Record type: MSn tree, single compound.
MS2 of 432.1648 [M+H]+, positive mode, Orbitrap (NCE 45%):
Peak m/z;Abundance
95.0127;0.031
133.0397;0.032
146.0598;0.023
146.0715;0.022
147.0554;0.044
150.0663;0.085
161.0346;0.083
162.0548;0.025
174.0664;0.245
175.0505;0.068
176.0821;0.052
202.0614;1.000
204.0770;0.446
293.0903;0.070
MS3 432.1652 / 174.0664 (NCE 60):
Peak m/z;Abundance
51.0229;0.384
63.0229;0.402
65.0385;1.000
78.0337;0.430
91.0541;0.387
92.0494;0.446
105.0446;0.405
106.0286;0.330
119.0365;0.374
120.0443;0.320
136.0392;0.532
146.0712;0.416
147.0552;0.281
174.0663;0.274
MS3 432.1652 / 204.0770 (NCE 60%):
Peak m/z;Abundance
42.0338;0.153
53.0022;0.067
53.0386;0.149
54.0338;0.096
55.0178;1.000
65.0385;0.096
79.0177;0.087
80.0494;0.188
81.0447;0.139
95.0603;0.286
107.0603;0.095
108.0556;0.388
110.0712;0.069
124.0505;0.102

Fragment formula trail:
C21H21F3N5O2+, minus C12H13F3N2O gives C9H8N3O+
C21H21F3N5O2+, minus C11H11F3N2 gives C10H10N3O2+
- Write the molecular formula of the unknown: C21H20F3N5O2
- Inferred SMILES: Cn1cc(-n2cc(C(=O)N3CCN(c4cccc(C(F)(F)F)c4)CC3)ccc2=O)cn1
